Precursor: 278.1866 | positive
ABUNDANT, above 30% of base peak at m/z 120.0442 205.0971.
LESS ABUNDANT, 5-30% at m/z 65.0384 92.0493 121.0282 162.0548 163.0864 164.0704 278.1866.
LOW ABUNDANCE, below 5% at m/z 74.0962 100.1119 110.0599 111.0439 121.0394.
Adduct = [M+H]+
Candidate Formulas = C15H23N3O2 (+1.1 ppm), C8H23N9S (-1.4 ppm), C12H24FN3O3 (-3.1 ppm), C10H24ClN7 (+4.2 ppm), C13H28NO3P (-4.9 ppm)
Formula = C15H23N3O2
Fragments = 205.0971 C11H13N2O2+, 164.0704 C9H10NO2+, 163.0864 C9H11N2O+, 162.0548 C9H8NO2+, 120.0442 C7H6NO+, 110.0599 C6H8NO+, 92.0493 C6H6N+, 65.0384 C5H5+
Class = Benzenoids > Benzene and substituted derivatives > Benzoic acids and derivatives
Name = N-Acetylprocainamide
Smiles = CCN(CC)CCNC(=O)c1ccc(NC(C)=O)cc1
Instrument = Orbitrap ID-X, MSn scans merged into one pseudo-MS2
Collision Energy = NCE 20/30/40/60 merged
